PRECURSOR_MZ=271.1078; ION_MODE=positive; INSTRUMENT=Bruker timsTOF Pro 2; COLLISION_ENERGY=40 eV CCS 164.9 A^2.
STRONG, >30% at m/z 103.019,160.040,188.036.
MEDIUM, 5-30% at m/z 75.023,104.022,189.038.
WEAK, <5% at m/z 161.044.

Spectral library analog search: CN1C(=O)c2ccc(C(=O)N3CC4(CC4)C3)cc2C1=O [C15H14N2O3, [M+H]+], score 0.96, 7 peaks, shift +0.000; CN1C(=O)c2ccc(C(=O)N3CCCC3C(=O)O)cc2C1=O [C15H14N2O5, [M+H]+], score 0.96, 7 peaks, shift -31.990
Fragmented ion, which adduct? [M+H-H2O]+
Enter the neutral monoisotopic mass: 288.1110
Candidate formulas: C15H16N2O4 (+0.3 ppm), C11H20F3O3P (+3.0 ppm), C12H23ClF2OS (-5.3 ppm), C13H21O5P (-5.5 ppm); 37 CHNOPSFCl formulas within 10 ppm
Elemental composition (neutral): C15H16N2O4
Annotate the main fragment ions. 188.036 C10H6NO3+, 160.040 C9H6NO2+, 103.019 C7H3O+
Precursor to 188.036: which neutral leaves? C5H9N
Which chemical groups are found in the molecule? amide; imide; alcohol; benzene ring
Suggested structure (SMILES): CN1C(=O)c2ccc(C(=O)NC3CC(C)(O)C3)cc2C1=O
